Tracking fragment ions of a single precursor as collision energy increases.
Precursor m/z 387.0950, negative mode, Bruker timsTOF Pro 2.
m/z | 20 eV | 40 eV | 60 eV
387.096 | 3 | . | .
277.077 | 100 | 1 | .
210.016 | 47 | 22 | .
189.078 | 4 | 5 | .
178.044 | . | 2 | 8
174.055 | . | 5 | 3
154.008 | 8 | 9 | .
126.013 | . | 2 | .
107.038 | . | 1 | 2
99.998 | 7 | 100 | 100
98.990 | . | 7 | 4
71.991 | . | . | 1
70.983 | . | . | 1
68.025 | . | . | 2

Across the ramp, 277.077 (C12H13N4O2S-) is the base peak at the low end and 99.998 (C2H2N3S-) at the high end.
{"adduct": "[M-H]-", "formula": "C18H20N4O2S2", "smiles": "COc1ccccc1NC(=O)C(C)Sc1nncn1CCc1cccs1"}
